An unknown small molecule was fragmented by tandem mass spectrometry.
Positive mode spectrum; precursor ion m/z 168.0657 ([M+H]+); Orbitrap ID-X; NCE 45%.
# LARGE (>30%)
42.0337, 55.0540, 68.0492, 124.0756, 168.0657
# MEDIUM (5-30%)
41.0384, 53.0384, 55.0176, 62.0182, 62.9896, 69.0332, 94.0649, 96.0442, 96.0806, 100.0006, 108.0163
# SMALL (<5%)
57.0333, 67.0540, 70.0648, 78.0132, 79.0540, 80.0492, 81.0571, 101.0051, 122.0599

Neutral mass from [M+H]+: 168.0657 - 1.0073 = 167.0584 Da.
We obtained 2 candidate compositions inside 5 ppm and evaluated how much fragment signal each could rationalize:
C8H9NO3 +1.1 ppm, 92%
C6H11F2NS +2.4 ppm, 62%
The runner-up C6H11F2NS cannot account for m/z 124.0756, which C8H9NO3 explains as C7H10NO+.
Note: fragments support C8H9NO3 best. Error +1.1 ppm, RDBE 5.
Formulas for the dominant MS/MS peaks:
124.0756 C7H10NO+, loss of carbon dioxide (CO2)
122.0599 C7H8NO+, loss of formic acid (or H2O + CO) (CH2O2)
96.0806 C6H10N+, loss of C2O3
96.0442 C5H6NO+, loss of C3H4O2
94.0649 C6H8N+, loss of C2H2O3
81.0571 C5H7N+, loss of C3H3O3
80.0492 C5H6N+, loss of C3H4O3
68.0492 C4H6N+, loss of C4H4O3
41.0384 C3H5+, loss of C5H5NO3
Cleaved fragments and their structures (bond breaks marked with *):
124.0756 *c1oc(C2CC2)nc1C
122.0599 *c1oc(C2CC2)nc1C
Answer: C8H9NO3, Cc1nc(C2CC2)oc1C(=O)O
A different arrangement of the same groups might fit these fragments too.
